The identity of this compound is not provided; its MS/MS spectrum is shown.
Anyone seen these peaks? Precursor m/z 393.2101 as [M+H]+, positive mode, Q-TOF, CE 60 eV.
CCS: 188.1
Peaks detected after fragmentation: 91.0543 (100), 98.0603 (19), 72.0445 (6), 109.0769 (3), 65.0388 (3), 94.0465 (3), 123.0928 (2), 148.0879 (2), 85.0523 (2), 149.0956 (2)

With [M+H]+ as the ion type, we get M = 393.2101 - 1.0073 = 392.2028.
Formula: C20H26F2N4O2, +1.1 ppm, RDBE 9 (one of 73 candidates at 10 ppm).
Fragment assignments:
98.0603 C5H8NO+, loss of C15H19F2N3O
91.0543 C7H7+, loss of C13H20F2N4O2; benzyl/tropylium
72.0445 C3H6NO+, loss of C17H21F2N3O
Interpreted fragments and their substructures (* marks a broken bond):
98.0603 *CN1CCOCC1*
91.0543 *Cc1ccccc1
72.0445 *CNC(=O)C*
Assigned: 2-[3-(1-benzyl-3,5-dimethyl-1H-pyrazol-4-yl)morpholin-4-yl]-N-(2,2-difluoroethyl)acetamide / C20H26F2N4O2 / Cc1nn(Cc2ccccc2)c(C)c1C1COCCN1CC(=O)NCC(F)F
